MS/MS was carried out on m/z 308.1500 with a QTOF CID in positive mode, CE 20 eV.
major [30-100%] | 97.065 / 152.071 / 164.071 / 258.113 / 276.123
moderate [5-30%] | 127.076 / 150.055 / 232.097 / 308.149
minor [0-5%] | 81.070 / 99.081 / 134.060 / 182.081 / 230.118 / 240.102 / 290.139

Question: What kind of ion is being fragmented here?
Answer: [M+H]+
Question: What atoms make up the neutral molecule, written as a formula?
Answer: C16H21NO5
Question: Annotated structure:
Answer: COCc1cc(NC(=O)C2CCOC(C)C2)cc(C(=O)O)c1
